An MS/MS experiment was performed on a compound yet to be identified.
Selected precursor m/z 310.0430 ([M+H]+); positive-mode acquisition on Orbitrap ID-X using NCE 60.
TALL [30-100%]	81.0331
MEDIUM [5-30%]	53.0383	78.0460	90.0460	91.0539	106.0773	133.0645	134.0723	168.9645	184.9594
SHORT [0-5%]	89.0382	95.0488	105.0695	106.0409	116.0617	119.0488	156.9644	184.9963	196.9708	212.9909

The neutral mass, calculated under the [M+H]+ assumption, is 310.0430 - 1.0073 = 309.0357 Da.
Allowing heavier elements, C14H16BrNO2 fits at -2.3 ppm (RDBE 7).
Explained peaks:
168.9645 C7H6Br+, loss of C7H11NO2
134.0723 C9H10O+, loss of C5H7BrNO
90.0460 C7H6+, loss of C7H11BrNO2
81.0331 C5H5O+, loss of C9H12BrNO
53.0383 C4H5+, loss of C10H12BrNO2
The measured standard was 1-(5-bromo-2-ethoxyphenyl)-N-(furan-2-ylmethyl)methanamine (C14H16BrNO2), SMILES CCOc1ccc(Br)cc1CNCc1ccco1.
